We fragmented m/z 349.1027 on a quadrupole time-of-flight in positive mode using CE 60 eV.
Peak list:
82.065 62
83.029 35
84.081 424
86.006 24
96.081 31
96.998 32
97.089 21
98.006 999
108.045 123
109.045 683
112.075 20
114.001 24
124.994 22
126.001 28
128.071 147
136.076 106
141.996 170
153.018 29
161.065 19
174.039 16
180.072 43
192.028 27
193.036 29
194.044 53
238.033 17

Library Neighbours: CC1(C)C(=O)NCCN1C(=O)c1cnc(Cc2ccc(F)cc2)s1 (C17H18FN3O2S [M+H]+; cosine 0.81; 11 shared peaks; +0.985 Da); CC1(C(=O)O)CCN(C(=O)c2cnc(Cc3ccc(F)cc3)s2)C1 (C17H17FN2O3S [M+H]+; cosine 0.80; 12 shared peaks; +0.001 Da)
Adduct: [M+H]+
Formula: C17H17FN2O3S
Diagnostic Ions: 109.045 = fluorobenzyl; 84.081 = tetrahydropyridinium (piperidine type)
Groups: carboxylic acid; amide; benzene ring; piperidine; thiazole; aryl fluoride
Smiles: O=C(O)C1CCCCN1C(=O)c1cnc(Cc2ccc(F)cc2)s1
